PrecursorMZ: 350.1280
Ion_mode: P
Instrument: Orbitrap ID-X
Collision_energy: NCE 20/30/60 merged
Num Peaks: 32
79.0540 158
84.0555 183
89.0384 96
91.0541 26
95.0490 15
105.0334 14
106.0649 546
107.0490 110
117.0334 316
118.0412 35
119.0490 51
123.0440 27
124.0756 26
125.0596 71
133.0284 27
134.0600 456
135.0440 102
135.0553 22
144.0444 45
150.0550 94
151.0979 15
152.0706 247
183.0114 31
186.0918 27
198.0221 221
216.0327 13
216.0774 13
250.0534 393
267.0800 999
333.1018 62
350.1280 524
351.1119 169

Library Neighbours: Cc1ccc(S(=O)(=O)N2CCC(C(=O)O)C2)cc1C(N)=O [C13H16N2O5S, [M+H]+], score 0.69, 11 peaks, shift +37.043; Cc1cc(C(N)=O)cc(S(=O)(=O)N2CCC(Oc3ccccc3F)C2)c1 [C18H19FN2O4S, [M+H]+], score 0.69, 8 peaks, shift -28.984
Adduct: [M+H]+
Formula: C15H19N5O3S
Precursor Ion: C15H20N5O3S+
Fragments: 267.0800 C12H15N2O3S+; 250.0534 C12H12NO3S+; 134.0600 C8H8NO+; 117.0334 C8H5O+; 106.0649 C7H8N+
Rdbe: 9
Smiles: Cc1ccc(S(=O)(=O)N2CCCC2c2nncn2C)cc1C(N)=O
